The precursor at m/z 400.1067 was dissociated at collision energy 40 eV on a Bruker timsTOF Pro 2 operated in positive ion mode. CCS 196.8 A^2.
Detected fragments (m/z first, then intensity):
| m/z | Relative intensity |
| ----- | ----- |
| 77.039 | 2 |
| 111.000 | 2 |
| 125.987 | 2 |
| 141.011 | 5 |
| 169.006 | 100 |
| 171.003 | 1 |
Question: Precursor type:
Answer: [M+H]+
Question: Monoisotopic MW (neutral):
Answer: 399.0986
Question: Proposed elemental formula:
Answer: C20H18ClN3O4
Question: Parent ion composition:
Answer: C20H19ClN3O4+
Question: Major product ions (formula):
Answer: 169.006 C8H6ClO2+, 141.011 C7H6ClO+
Question: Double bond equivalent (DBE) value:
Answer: 13
Question: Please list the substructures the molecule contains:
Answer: amide, methoxy, benzene ring, morpholine, aryl chloride
Question: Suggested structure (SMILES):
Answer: COc1ccc(C(=O)N2CCOCC2c2nc(-c3ccccc3)no2)cc1Cl
